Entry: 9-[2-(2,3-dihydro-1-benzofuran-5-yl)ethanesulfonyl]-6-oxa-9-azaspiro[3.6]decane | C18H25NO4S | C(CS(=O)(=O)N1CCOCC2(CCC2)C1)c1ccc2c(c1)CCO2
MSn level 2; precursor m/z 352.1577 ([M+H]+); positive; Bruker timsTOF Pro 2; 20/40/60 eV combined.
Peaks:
mass_to_charge = 81.071; i = 2.1; ion = C6H9+
mass_to_charge = 91.055; i = 8.5; ion = C7H7+
mass_to_charge = 107.050; i = 4.6; ion = C7H7O+
mass_to_charge = 117.071; i = 2.5; ion = C9H9+
mass_to_charge = 119.086; i = 5.9; ion = C9H11+
mass_to_charge = 127.055; i = 2.2; ion = C10H7+
mass_to_charge = 128.063; i = 4.7; ion = C10H8+
mass_to_charge = 132.057; i = 3.5; ion = C9H8O+
mass_to_charge = 147.082; i = 100.0; ion = C10H11O+
